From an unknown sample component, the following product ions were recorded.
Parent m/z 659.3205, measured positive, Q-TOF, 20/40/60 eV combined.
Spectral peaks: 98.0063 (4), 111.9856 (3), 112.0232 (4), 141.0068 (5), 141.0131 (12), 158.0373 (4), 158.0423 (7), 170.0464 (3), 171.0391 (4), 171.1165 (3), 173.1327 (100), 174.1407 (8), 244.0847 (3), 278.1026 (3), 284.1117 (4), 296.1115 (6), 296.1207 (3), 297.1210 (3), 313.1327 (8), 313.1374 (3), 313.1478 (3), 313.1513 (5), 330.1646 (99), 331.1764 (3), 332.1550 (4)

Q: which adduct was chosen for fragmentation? [2M+H]+. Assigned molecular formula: C18H23N3OS. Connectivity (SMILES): c1(CN)nc(C(=O)N2CCCCC2c2cccc(C)c2C)cs1.
